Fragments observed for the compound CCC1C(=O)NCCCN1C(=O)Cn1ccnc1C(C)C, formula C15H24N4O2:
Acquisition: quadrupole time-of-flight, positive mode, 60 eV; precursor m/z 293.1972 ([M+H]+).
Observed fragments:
- intermediate, 5-30%: 82.0536; 83.0618; 109.0407; 111.0924; 151.0872
- dominant, >30%: 81.0457; 84.0819; 95.0617; 96.0692; 98.0973; 107.0613; 108.0689; 109.0771; 113.1081; 123.0925
